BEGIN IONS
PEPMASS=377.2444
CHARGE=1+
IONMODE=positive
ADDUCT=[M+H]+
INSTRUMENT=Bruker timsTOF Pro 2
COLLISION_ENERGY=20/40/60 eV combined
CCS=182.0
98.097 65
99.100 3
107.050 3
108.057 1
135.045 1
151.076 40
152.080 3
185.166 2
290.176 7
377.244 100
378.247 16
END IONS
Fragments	290.176 C17H24NO3+, 151.076 C9H11O2+, 107.050 C7H7O+, 98.097 C6H12N+
Neutral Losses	C4H9NO (morpholine) to 290.176
Formula	C21H32N2O4
Rdbe	7
Smiles	COc1ccc(CCC(=O)N2CCC(CN3CCOCC3)CC2)cc1OC
